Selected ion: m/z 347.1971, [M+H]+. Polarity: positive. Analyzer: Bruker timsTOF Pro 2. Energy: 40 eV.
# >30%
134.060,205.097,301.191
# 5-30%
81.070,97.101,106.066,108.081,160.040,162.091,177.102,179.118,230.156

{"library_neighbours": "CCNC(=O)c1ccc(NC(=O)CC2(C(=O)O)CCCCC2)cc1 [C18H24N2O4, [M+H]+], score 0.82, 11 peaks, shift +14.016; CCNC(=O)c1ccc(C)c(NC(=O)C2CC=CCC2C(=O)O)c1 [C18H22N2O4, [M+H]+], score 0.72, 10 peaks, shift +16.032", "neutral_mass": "346.1893", "candidate_formulas": "C19H26N2O4 (+1.6 ppm), C12H23FN8O3 (+6.1 ppm), C9H25ClF2N10 (-6.4 ppm), C19H27ClN4 (-7.5 ppm), C16H30N2O4S (-8.1 ppm); 39 CHNOPSFCl formulas within 10 ppm", "formula": "C19H26N2O4", "fragments": "301.191 C18H25N2O2+; 205.097 C11H13N2O2+; 134.060 C8H8NO+", "smiles": "CCNC(=O)c1ccc(NC(=O)CC2(C(=O)O)CCCCC2)c(C)c1"}
